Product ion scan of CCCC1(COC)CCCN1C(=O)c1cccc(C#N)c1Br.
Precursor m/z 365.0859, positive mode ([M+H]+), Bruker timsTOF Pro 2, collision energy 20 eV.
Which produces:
109.102 [43]
207.940 [38]
224.966 [8]
236.967 [15]
333.060 [100]
365.086 [31]
